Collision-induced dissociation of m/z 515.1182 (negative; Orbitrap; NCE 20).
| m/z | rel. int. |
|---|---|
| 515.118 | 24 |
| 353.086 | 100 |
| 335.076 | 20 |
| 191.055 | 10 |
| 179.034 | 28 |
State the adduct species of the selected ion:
[M-H]-
Name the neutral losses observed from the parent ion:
C9H6O3 (a caffeoyl unit) to 353.086
Provide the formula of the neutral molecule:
C25H24O12
What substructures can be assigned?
carboxylic acid; ester; phenol; alcohol; benzene ring
Name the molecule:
Cynarin
Any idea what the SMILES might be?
O=C(C=Cc1ccc(O)c(O)c1)OC1CC(OC(=O)C=Cc2ccc(O)c(O)c2)(C(=O)O)CC(O)C1O
